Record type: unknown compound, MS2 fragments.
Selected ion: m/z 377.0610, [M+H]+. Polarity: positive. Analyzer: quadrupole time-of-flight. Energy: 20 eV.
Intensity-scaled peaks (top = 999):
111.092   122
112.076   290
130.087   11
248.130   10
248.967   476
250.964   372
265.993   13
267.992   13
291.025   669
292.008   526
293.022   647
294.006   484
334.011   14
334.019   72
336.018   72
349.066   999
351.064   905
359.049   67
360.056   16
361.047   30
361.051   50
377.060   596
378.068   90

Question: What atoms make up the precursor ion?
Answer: C16H18BrN4O2+
Question: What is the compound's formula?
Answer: C16H17BrN4O2
Question: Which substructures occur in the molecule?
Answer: amide; lactam; benzene ring; piperazine; imidazole; aryl bromide
Question: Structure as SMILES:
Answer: CC1(C)C(=O)NCCN1C(=O)c1cn(-c2ccc(Br)cc2)cn1
